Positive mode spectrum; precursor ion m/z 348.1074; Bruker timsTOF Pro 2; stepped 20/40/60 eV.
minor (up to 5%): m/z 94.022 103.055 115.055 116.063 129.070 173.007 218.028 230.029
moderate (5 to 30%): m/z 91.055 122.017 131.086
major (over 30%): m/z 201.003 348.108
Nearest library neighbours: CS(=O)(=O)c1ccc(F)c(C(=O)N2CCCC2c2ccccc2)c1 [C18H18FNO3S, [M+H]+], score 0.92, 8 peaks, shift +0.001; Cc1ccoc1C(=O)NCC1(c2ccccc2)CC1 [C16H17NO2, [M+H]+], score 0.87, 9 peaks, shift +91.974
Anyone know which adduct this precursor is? [M+H]+
Assigned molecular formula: C18H18FNO3S
SMILES: CS(=O)(=O)c1ccc(F)c(C(=O)N2CCC(c3ccccc3)C2)c1
